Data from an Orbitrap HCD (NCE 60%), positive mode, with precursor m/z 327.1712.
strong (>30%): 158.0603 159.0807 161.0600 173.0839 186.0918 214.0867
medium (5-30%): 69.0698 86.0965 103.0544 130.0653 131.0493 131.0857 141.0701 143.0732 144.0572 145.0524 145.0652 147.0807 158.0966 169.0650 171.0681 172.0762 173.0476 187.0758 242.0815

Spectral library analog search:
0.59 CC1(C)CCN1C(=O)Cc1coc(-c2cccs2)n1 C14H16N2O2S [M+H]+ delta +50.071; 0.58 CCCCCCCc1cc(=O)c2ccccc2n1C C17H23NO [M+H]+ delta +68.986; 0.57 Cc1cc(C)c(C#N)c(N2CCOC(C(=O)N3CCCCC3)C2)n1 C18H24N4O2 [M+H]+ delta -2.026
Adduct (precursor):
[M+H]+
Neutral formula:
C19H22N2O3
Major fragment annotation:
242.0815 C14H12NO3+, 214.0867 C13H12NO2+, 186.0918 C12H12NO+, 173.0839 C11H11NO+, 173.0476 C10H7NO2+, 158.0603 C10H8NO+, 130.0653 C9H8N+, 69.0698 C5H9+
Enter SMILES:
CC1Cc2cc(-c3cc(CC(=O)NC4CCCC4)no3)ccc2O1
